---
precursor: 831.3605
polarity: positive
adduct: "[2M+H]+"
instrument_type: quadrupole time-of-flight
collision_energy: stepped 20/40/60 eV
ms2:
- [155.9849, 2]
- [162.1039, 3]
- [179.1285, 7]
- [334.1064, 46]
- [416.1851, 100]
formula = C21H26ClN5O2
precursor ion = C42H53Cl2N10O4+
groups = amide; pyridine; aryl chloride
smiles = O=C(NCc1nnc(C2CC2)n1C1CC1)c1cnc(OC2CCCCC2)c(Cl)c1
